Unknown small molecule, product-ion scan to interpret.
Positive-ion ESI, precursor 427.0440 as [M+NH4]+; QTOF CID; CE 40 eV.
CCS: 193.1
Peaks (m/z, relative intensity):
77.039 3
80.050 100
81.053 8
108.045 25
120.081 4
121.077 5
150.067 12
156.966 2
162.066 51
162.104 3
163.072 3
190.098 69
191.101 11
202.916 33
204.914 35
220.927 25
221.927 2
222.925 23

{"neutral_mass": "409.0096", "precursor_ion": "C16H20BrN4O3S+", "fragments": "190.098 C10H12N3O+, 162.066 C8H8N3O+, 80.050 C5H6N+", "diagnostic_ions": "77.039 = phenyl", "formula": "C16H16BrN3O3S", "rdbe": "10", "groups": "nitrile, benzene ring, aryl bromide", "smiles": "CC(C)(c1noc(C2(C#N)CCC2)n1)S(=O)(=O)c1ccc(Br)cc1"}
